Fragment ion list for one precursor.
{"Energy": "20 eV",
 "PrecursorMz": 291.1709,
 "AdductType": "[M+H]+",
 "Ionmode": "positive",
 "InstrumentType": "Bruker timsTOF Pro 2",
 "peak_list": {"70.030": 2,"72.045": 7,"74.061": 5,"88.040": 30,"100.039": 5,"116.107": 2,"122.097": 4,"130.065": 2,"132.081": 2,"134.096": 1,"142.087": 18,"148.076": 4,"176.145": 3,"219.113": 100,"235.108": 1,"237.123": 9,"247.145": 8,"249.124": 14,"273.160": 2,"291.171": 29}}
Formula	C16H22N2O3
Smiles	CCc1ccccc1NC(=O)C(=O)N1CCOCCC1C
